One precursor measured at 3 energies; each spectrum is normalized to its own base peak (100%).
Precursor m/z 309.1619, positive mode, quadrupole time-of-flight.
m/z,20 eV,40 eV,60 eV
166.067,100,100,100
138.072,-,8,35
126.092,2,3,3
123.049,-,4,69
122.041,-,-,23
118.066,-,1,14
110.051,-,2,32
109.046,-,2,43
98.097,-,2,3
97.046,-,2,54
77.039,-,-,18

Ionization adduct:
[M+H]+
What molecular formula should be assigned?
C16H21FN2O3
Translate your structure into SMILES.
CCN1CC(COC(=O)c2ccc(N(C)C)cc2F)CC1=O
